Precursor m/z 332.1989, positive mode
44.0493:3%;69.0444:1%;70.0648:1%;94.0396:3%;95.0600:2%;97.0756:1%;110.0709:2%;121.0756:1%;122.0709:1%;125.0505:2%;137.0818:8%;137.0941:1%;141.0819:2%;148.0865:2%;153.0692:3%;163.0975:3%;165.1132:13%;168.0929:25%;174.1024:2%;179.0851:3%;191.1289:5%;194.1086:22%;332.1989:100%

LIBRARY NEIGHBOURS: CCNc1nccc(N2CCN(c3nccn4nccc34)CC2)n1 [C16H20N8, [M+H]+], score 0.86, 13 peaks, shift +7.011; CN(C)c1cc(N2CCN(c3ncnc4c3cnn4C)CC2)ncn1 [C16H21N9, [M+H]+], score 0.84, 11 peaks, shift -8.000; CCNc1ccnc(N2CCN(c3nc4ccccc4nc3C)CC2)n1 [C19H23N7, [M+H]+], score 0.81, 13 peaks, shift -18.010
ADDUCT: [M+H]+
FORMULA: C16H22FN7
SMILES: CCNc1nccc(N2CCN(c3ncnc(CC)c3F)CC2)n1
INSTRUMENT: Orbitrap ID-X
COLLISION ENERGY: stepped or merged NCE 20/45/60
